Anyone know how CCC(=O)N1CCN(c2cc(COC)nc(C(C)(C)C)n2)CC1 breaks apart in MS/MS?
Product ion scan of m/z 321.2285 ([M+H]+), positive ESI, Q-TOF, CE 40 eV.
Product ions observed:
m/z (Th)	Int.	assignment
126.092	37.7	C7H12NO+
150.104	19.8	C8H12N3+
177.126	7.8
190.134	11.7	C11H16N3+
196.145	13.5	C10H18N3O+
222.161	31.0	C12H20N3O+
233.177	11.4	C13H21N4+
265.203	72.0	C14H25N4O+
291.182	8.2	C15H23N4O2+
305.198	12.9	C16H25N4O2+
306.205	10.7	C16H26N4O2+
321.229	100.0	C17H29N4O2+
